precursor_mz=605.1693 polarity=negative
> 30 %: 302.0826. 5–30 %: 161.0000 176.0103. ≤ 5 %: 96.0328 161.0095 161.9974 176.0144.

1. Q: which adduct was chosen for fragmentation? [2M-H]-
2. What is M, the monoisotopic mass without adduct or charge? 303.0889
3. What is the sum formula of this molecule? C11H17N3O5S
4. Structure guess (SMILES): C(=O)(O)C1(CC)CCCN1S(=O)(=O)c1c(N)noc1C
5. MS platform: Bruker timsTOF Pro 2
6. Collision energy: stepped 20/40/60 eV
